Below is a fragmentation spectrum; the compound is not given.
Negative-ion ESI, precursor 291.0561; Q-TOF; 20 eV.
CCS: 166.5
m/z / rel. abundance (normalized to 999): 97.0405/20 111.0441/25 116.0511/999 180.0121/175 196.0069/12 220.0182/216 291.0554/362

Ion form [M-H]-; neutral M computed as 291.0561 + 1.0073 = 292.0634.
Accurate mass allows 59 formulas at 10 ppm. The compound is C12H12N4O3S (+1.3 ppm, 9 rings plus double bonds).
Fragments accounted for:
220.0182 C9H6N3O2S-, loss of C3H5NO
180.0121 C8H6NO2S-, loss of C4H5N3O
116.0511 C8H6N-, loss of C4H5N3O3S
Proposed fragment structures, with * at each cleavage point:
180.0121 *S(=O)(=O)Cc1ccc(C#N)cc1
116.0511 *Cc1ccc(C#N)cc1
Correct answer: CCc1nc(NS(=O)(=O)Cc2ccc(C#N)cc2)no1 with formula C12H12N4O3S
